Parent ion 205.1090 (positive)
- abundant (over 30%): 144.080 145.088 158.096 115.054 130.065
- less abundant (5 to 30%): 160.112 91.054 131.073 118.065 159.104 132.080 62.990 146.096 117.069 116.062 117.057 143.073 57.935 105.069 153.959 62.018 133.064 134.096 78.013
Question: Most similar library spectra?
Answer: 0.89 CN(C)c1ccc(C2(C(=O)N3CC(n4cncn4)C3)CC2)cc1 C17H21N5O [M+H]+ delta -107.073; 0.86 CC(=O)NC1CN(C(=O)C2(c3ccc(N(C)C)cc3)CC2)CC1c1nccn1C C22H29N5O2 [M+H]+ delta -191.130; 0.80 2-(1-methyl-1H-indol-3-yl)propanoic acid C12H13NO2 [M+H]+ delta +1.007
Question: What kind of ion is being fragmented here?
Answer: [M]+
Question: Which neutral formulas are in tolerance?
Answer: C7H16ClN5 (+0.6 ppm), C12H15NO2 (-3.6 ppm), C5H12FN7O (+4.0 ppm)
Question: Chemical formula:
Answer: C12H15NO2
Question: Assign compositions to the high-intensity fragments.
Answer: 158.096 C11H12N+; 145.088 C10H11N+; 144.080 C10H10N+; 130.065 C9H8N+; 115.054 C9H7+
Question: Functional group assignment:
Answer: carboxylic acid; aniline nitrogen; benzene ring
Question: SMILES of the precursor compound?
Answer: c1cc(C2(C(=O)O)CC2)ccc1N(C)C
Question: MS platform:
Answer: Orbitrap ID-X
Question: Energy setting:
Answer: 60% (normalized)
